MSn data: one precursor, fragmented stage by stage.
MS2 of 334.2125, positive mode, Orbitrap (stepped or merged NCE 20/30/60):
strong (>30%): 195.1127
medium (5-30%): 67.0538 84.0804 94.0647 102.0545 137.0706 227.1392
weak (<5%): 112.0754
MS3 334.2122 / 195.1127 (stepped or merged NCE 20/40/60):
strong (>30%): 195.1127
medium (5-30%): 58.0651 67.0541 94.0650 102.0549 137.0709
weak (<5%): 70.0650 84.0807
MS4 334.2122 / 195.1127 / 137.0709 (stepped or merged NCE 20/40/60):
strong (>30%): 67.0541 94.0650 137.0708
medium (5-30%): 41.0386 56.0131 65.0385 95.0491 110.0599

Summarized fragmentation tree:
C18H28N3O3+, minus C8H13NO gives C10H15N2O2+, minus C3H6O gives C7H9N2O+
So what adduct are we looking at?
[M+H]+
Formula:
C18H27N3O3
Structural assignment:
COCC(C)NC(=O)C1CCCN(C(=O)Nc2cccc(C)c2)C1
